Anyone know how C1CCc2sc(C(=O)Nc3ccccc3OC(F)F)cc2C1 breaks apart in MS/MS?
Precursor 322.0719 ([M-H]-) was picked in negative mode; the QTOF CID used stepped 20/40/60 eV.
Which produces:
90.0340(5) [C6H4N-]; 118.0306(82); 134.0250(100) [C7H4NO2-]; 137.0427(70) [C8H9S-]; 272.0753(79) [C15H14NO2S-]; 282.0601(2) [C16H12NO2S-]; 322.0726(87) [C16H14F2NO2S-]
Collision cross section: 174.3
